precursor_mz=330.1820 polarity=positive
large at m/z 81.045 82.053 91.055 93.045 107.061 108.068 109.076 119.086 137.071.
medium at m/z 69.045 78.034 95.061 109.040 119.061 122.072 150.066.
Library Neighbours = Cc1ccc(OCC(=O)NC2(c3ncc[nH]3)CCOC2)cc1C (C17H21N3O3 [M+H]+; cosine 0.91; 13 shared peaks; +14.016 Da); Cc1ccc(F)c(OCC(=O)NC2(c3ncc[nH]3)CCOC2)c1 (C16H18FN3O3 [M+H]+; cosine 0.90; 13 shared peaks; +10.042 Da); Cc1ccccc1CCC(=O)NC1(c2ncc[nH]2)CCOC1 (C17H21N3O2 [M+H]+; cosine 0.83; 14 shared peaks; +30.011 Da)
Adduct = [M+H]+
Candidate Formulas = C11H29ClN5O2P (0.0 ppm), C18H23N3O3 (+2.4 ppm), C12H24N7O2P (+5.5 ppm); 36 CHNOPSFCl formulas within 10 ppm
Formula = C18H23N3O3
Smiles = Cc1cc(C)c(OCC(=O)NC2(c3ncc[nH]3)CCOC2)c(C)c1
Instrument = Bruker timsTOF Pro 2
Collision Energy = 60 eV
Ccs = 183.7
